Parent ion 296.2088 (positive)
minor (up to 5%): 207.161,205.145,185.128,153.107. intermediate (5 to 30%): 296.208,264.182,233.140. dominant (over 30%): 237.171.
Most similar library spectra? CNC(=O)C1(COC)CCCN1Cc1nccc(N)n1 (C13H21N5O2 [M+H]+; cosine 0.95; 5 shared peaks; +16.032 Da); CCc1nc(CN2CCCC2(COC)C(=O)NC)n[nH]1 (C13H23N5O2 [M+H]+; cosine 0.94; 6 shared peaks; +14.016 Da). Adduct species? [M+H]+. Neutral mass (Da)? 295.2008. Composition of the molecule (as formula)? C14H25N5O2. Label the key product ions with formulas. 264.182 C13H22N5O+; 237.171 C12H21N4O+; 233.140 C12H17N4O+; 207.161 C11H19N4+; 205.145 C11H17N4+. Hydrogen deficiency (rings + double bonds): 5. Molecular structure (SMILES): CNC(=O)C1(COC)CCCN1Cc1n[nH]c(C(C)C)n1. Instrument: Bruker timsTOF Pro 2. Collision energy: 20 eV. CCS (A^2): 171.3.
